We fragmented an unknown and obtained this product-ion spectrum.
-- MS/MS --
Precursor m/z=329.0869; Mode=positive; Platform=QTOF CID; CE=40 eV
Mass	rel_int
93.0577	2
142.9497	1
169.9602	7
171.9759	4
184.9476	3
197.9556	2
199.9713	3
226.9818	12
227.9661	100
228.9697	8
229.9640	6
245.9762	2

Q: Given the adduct [M+H]+, what is the neutral mass? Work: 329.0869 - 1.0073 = 328.0796 Da.
The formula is C14H21BrN2O2 (+3.0 ppm, RDBE 5).
Fragment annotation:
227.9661 C8H7BrNO2+, loss of C6H15N
226.9818 C8H8BrN2O+, loss of C6H14O
171.9759 C6H7BrN+, loss of C8H15NO2
169.9602 C6H5BrN+, loss of C8H17NO2
Identified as Cc1c(Br)cc(C(=O)N(C(C)C)C(C)C)c(=O)n1C (molecular formula C14H21BrN2O2).
